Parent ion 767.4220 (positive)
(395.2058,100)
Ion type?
[2M+Na]+
Calculate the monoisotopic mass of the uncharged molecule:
372.2161
Proposed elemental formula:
C20H28N4O3
Annotate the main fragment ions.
395.2058 C20H28N4NaO3+
Instrument:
Bruker timsTOF Pro 2
Which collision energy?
20 eV
Collision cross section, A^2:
273.6
